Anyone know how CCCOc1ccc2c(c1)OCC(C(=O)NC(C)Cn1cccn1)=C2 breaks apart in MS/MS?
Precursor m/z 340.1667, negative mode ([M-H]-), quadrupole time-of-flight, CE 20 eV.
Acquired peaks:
67.030 14 C3H3N2-
146.037 65
189.092 100 C12H13O2-
340.168 95 C19H22N3O3-
